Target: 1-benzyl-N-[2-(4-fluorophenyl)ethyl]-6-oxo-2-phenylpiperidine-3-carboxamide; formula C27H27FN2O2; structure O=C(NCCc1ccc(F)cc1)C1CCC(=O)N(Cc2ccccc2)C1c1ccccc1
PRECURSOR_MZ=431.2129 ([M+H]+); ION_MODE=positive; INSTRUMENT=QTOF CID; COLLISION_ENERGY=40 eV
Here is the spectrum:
m/z (Th)	Int.	Annotation
91.055	100	C7H7+
103.055	2	C8H7+
117.070	3	C9H9+
123.061	14	C8H8F+
143.050	7
157.065	3	C11H9O+
185.060	4	C12H9O2+
196.112	6	C14H14N+
228.118	5
266.154	4	C18H20NO+
Ion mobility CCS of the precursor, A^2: 199.5
